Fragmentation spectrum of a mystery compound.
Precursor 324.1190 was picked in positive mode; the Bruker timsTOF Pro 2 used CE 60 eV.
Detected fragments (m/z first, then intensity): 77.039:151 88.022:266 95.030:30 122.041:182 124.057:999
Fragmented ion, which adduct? [M+H]+
Neutral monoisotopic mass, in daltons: 323.1104
Q: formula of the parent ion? C15H19FN3O2S+
Write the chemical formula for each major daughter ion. 124.057 C7H7FN+, 122.041 C7H5FN+, 88.022 C3H6NS+
Give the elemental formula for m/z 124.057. C7H7FN+
For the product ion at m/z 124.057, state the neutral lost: C8H12N2O2S
Predicted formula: C15H18FN3O2S
Determine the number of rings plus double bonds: 8
Which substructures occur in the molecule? amide; lactam; secondary amine; thioether; benzene ring; aryl fluoride
SMILES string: C1(C(=O)N(C)C2CCN(c3ccccc3F)C2=O)CSCN1
